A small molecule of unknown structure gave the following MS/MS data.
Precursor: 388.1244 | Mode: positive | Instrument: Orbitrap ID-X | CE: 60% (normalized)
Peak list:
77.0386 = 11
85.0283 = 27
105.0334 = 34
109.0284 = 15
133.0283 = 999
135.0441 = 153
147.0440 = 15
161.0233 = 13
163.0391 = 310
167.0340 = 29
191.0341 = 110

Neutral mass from [M+NH4]+: 388.1244 - 18.0338 = 370.0906 Da.
We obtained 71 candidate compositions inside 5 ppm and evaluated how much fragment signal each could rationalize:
C12H15ClN8O4 +0.3 ppm, 100%
C17H22O5S2 -0.8 ppm, 100%
C16H18O10 +1.6 ppm, 100%
C17H14N4O6 -2.1 ppm, 100%
Coverage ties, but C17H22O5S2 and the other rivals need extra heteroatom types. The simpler C16H18O10 is right (+1.6 ppm; RDBE 8).
Annotated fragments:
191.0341 C10H7O4+, loss of C6H15NO6
163.0391 C9H7O3+, loss of C7H15NO7; caffeoyl acylium
135.0441 C8H7O2+, loss of C8H15NO8
133.0283 C8H5O2+, loss of C8H17NO8
105.0334 C7H5O+, loss of C9H17NO9
Which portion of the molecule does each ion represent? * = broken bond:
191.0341 *c1cc2c(cc1C=CC(=O)O)OCO2
163.0391 *C=Cc1cc2c(cc1O*)OCO2
We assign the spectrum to Thyrsifloside, formula C16H18O10, SMILES O=C(O)C=Cc1cc2c(cc1OC1OC(CO)C(O)C(O)C1O)OCO2.
